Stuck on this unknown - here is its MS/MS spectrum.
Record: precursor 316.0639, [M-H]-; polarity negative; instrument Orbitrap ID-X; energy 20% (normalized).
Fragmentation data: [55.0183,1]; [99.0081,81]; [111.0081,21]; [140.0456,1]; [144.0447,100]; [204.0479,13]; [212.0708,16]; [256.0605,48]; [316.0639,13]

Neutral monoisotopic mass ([M-H]-): 316.0639 + 1.0073 = 317.0712 Da
Tolerance 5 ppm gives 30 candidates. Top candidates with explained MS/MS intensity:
C9H12FN7O3S +1.7 ppm, 100%
C8H14ClF2N5O4 +3.0 ppm, 100%
C16H15NO4S -3.2 ppm, 100%
C8H17ClFN5O3S -4.1 ppm, 100%
C14H14F3NO2S +4.5 ppm, 100%
Equal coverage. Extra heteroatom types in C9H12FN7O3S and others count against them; C16H15NO4S stands (-3.2 ppm, RDBE 10).
Which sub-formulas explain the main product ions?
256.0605 C14H10NO4-, loss of C2H4S
212.0708 C13H10NO2-, loss of C3H4O2S
204.0479 C11H10NOS-, loss of C5H4O3
144.0447 C9H6NO-, loss of C7H8O3S
111.0081 C5H3O3-, loss of C11H11NOS
99.0081 C4H3O3-, loss of C12H11NOS
Substructures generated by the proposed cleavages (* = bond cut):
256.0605 *C1=C(C(=O)c2ccccc2)CC(CC(=O)O)C(=O)N1*
204.0479 *C(C(=O)c1ccccc1)=C1SCCN1*
111.0081 *CC(CC(=O)O)C(*)=O
99.0081 *C(=O)C(*)CC(=O)O
What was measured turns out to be O=C(O)CC1CC(C(=O)c2ccccc2)=C2SCCN2C1=O, i.e. C16H15NO4S.
